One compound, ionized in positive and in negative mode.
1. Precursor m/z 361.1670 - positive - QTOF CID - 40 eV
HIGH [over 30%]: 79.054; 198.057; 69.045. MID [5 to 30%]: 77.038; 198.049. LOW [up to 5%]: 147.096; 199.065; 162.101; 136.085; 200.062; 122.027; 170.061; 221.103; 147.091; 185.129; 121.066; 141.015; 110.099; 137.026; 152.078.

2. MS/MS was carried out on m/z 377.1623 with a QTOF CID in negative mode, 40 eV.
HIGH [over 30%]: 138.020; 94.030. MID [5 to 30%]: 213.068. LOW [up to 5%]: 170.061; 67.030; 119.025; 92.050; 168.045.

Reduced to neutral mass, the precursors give 378.1703 from 361.1670 as [M+H-H2O]+, 378.1696 from 377.1623 as [M-H]-.
1. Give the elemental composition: C21H22N4O3
2. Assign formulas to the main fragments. from the [M-H]- precursor, 213.068 C12H9N2O2-; 170.061 C11H8NO-; 94.030 C5H4NO-; 67.030 C3H3N2-
3. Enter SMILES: O=C(NC1CC(Cn2cccn2)CC1O)c1ccncc1Oc1ccccc1
